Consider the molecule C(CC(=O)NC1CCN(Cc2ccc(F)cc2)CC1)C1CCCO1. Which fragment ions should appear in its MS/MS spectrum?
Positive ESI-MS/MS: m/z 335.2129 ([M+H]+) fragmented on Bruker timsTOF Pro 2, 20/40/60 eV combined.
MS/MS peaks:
DOMINANT (30-100%):
109.045 [C7H6F+]	335.214 [C19H28FN2O2+]
INTERMEDIATE (5-30%):
83.030	85.029 [C4H5O2+]	127.076 [C7H11O2+]	192.119 [C12H15FN+]
MINOR (0-5%):
81.071 [C6H9+]	209.146 [C12H18FN2+]
